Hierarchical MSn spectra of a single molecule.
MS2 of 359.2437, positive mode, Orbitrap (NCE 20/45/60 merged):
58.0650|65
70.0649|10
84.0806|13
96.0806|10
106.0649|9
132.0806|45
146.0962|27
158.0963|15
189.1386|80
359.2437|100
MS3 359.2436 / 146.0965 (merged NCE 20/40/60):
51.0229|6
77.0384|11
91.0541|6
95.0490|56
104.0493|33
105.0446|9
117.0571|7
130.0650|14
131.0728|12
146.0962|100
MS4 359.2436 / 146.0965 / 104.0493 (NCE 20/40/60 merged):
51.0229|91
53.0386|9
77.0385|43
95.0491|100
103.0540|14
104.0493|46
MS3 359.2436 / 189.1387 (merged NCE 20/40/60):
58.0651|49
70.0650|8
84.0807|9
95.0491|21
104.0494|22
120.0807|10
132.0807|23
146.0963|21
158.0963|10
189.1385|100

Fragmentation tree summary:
C20H31N4O2+, minus C10H19N3O2 gives C10H12N+, minus C3H6 gives C7H6N+
C20H31N4O2+, minus C8H14N2O2 gives C12H17N2+
Question: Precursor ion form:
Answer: [M+H]+
Question: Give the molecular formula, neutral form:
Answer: C20H30N4O2
Question: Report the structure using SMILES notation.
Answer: CC(=O)NC1CCCN(C(=O)CN2CCCN(c3ccccc3)CC2)C1
